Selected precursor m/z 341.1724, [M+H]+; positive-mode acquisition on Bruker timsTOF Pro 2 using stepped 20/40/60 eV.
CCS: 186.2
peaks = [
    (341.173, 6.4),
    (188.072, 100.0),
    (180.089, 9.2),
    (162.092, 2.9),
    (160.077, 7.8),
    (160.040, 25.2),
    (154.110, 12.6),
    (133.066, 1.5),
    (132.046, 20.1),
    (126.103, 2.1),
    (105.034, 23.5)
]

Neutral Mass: 340.1648
Candidate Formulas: C17H20N6O2 (+1.0 ppm), C16H25ClN4O2 (-4.4 ppm), C12H20F4N6O (+4.9 ppm), C13H28N2O6S (-5.0 ppm); 47 CHNOPSFCl formulas within 10 ppm
Formula: C17H20N6O2
Precursor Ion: C17H21N6O2+
Smiles: CCOc1ccc2cc(C(=O)N3CCCC(c4nnn[nH]4)C3)[nH]c2c1
